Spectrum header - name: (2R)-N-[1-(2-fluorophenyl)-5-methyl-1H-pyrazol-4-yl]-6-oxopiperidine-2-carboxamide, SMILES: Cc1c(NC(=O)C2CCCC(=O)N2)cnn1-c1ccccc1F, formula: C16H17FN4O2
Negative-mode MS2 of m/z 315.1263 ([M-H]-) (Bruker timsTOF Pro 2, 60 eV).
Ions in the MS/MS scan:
strong (>30%): 145.040 110.042 148.058 120.026 145.043
medium (5-30%): 116.051 116.047 95.029 110.048 102.035 96.044 108.046 143.064 268.112 90.035 196.050 161.049 143.061 175.032 129.058
